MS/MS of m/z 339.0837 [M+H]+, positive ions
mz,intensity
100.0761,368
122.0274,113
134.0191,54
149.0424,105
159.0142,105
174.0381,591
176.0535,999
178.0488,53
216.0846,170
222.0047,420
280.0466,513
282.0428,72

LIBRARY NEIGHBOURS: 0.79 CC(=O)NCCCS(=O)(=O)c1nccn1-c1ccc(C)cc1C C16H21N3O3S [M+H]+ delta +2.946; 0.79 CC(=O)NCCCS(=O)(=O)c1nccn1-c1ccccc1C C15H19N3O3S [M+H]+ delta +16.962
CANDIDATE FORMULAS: C9H17F3N2O6S (+1.4 ppm), C15H18N2O3S2 (+1.6 ppm), C7H15Cl2F3N8 (+4.6 ppm); 109 CHNOPSFCl formulas within 10 ppm
FORMULA: C15H18N2O3S2
FRAGMENTS: 280.0466 C13H14NO2S2+, 222.0047 C10H8NOS2+, 176.0535 C10H10NS+, 174.0381 C10H8NS+, 122.0274 C3H8NO2S+, 100.0761 C5H10NO+
GROUPS: amide; sulfone; benzene ring; thiazole
SMILES: CC(=O)NCCCS(=O)(=O)c1nc(-c2ccc(C)cc2)cs1
INSTRUMENT: Bruker timsTOF Pro 2
COLLISION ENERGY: 40 eV
CCS: 173.2
